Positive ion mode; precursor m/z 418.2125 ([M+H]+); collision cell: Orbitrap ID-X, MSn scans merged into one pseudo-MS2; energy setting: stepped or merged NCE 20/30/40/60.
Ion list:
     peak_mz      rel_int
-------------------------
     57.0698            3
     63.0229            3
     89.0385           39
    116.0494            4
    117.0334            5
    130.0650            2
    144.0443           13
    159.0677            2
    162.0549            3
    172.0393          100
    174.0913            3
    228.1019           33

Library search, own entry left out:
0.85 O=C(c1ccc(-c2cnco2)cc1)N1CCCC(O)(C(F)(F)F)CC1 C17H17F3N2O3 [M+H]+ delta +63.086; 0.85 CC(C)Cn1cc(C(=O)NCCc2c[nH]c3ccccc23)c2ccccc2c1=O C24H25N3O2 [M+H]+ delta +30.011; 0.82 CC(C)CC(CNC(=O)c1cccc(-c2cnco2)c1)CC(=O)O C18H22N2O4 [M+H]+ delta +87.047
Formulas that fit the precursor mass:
C25H27N3O3 (0.0 ppm), C16H29FN7O3P (-0.3 ppm), C15H33F2N5O2S2 (+2.0 ppm), C19H38Cl2FNOS (+4.1 ppm); 50 CHNOPSFCl formulas within 5 ppm
Which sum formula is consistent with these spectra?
C25H27N3O3
Precursor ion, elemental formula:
C25H28N3O3+
Fragment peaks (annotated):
228.1019 C14H14NO2+; 172.0393 C10H6NO2+; 144.0443 C9H6NO+; 117.0334 C8H5O+; 116.0494 C8H6N+
Structure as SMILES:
COc1ccc2[nH]cc(CCNC(=O)c3cn(CC(C)C)c(=O)c4ccccc34)c2c1
